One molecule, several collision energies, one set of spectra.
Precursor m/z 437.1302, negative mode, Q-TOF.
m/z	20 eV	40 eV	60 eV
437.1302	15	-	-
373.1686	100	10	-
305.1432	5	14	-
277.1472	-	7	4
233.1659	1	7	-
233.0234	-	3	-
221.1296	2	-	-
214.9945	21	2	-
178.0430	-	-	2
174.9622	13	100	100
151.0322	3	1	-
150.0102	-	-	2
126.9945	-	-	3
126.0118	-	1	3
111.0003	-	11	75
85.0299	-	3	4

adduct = [M-H]-
formula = C21H27ClN2O4S
smiles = O=C1C(NC(=O)C2(S(=O)(=O)c3ccc(Cl)cc3)CC2)CCCN1C1CCCCC1
